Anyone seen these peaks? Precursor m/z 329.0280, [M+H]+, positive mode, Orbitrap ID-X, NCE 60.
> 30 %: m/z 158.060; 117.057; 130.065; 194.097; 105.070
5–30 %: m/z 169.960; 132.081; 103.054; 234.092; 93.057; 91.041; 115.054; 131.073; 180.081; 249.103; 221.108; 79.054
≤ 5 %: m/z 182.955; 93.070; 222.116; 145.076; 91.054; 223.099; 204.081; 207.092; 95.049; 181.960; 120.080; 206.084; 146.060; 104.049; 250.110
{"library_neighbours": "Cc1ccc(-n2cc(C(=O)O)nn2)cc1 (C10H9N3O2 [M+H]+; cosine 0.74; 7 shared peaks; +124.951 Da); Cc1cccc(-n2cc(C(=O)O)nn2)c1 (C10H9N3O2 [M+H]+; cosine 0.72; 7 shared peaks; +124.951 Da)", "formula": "C16H13BrN2O", "fragments": "194.097 C14H12N+, 158.060 C10H8NO+, 130.065 C9H8N+, 117.057 C8H7N+, 105.070 C8H9+", "rdbe": "11", "smiles": "Cc1ccc(C2C=NN(c3ccc(Br)cc3)C2=O)cc1", "name": "2-(4-bromophenyl)-4-(4-methylphenyl)-2,4-dihydro-3H-pyrazol-3-one"}
